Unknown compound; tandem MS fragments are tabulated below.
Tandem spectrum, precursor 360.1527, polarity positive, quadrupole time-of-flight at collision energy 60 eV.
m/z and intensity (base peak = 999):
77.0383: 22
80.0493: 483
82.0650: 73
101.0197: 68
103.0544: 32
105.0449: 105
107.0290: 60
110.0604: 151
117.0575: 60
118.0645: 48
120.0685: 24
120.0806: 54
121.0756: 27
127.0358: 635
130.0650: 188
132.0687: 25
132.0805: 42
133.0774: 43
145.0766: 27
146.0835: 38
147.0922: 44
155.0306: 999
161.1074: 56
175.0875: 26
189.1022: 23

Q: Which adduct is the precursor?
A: [M+H]+
Q: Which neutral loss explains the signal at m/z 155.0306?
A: C11H15N3O
Q: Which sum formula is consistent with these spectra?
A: C19H19F2N3O2
Q: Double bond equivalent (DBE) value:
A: 11
Q: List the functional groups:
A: amide; lactam; benzene ring; pyridine; aryl fluoride
Q: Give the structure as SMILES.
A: Cc1cc(C(=O)NCC2CC(=O)N(C)C2c2ccncc2)c(F)cc1F
Q: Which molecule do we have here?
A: 2,4-difluoro-5-methyl-N-{[(2R,3S)-1-methyl-5-oxo-2-(pyridin-4-yl)pyrrolidin-3-yl]methyl}benzamide
